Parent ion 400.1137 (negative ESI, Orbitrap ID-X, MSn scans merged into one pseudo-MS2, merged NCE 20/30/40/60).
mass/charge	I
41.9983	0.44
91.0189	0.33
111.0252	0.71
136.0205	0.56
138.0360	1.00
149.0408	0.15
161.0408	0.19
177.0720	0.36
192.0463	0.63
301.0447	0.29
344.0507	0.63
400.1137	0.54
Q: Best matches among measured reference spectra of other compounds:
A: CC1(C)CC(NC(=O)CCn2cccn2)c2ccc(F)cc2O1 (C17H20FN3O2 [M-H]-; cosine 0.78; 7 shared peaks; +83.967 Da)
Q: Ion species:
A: [M-H]-
Q: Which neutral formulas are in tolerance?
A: C14H28ClN3O4S2 (0.0 ppm), C20H20FN3O3S (+0.1 ppm), C11H24Cl2F3N5O3 (+0.4 ppm), C16H19N9S2 (+1.2 ppm), C18H25FNO4PS (-4.0 ppm); 78 CHNOPSFCl formulas within 5 ppm
Q: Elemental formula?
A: C20H20FN3O3S
Q: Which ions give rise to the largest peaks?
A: 344.0507 C16H11FN3O3S-, 138.0360 C7H5FNO-, 111.0252 C6H4FO-
Q: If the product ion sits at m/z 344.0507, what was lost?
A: C4H8
Q: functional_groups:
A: amide; benzene ring; thiophene; aryl fluoride
Q: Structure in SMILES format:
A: CC1(C)CC(NC(=O)CCc2nc(-c3cccs3)no2)c2ccc(F)cc2O1
